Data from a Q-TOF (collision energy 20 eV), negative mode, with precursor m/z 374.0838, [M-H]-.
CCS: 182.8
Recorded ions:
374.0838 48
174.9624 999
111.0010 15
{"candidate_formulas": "C16H22ClNO5S (+0.9 ppm), C14H24ClF2NO2S2 (+1.5 ppm), C13H13F4N7S (+5.7 ppm), C17H17N3O5S (+5.8 ppm), C16H23Cl2N3OS (-7.5 ppm); 130 CHNOPSFCl formulas within 10 ppm", "formula": "C16H22ClNO5S", "precursor_ion": "C16H21ClNO5S-", "fragments": "174.9624 C6H4ClO2S-", "smiles": "S(=O)(=O)(CCC(=O)NCC1(CO)CCOCC1)c1cccc(Cl)c1", "name": "3-(3-chlorobenzenesulfonyl)-N-{[4-(hydroxymethyl)oxan-4-yl]methyl}propanamide"}
